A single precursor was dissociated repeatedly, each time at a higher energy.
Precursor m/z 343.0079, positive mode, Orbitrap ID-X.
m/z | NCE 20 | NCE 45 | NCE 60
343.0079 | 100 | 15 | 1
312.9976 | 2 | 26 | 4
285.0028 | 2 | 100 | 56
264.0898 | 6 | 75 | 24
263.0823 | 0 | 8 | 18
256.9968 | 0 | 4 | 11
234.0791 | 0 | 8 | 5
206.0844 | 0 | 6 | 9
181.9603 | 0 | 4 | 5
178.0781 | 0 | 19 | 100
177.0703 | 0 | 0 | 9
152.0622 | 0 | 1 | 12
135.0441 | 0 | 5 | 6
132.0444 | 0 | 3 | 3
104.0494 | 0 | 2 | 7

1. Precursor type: [M+H]+
2. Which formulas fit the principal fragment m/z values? 312.9976 C15H10BrN2O+; 285.0028 C14H10BrN2+; 264.0898 C16H12N2O2+; 263.0823 C16H11N2O2+
3. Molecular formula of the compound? C16H11BrN2O2
4. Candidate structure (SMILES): c1(-c2cccc(Br)c2)cc(-c2ccc3c(c2)OCO3)[nH]n1
